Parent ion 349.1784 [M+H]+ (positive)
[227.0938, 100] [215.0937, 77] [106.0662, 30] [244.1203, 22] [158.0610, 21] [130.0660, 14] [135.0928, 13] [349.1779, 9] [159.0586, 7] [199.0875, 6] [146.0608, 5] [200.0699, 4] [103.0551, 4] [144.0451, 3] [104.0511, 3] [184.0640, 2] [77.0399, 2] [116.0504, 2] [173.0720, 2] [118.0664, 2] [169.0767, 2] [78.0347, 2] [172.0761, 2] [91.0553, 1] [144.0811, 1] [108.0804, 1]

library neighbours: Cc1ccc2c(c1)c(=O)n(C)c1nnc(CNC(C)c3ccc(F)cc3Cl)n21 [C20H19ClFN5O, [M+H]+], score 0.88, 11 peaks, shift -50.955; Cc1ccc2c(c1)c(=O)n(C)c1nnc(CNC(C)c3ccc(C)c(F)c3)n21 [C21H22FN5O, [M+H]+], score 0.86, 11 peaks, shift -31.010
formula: C19H20N6O
precursor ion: C19H21N6O+
fragments: 244.1203 C12H14N5O+, 227.0938 C12H11N4O+, 215.0937 C11H11N4O+, 135.0928 C8H11N2+, 106.0662 C7H8N+
groups: secondary amine, benzene ring, pyridine, pyrimidine
smiles: Cc1ccc2c(c1)c(=O)n(C)c1nnc(CNC(C)c3cccnc3)n21
name: 4,7-dimethyl-1-({[1-(pyridin-3-yl)ethyl]amino}methyl)-4H,5H-[1,2,4]triazolo[4,3-a]quinazolin-5-one
instrument: Bruker timsTOF Pro 2
collision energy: stepped 20/40/60 eV
ccs: 178.9
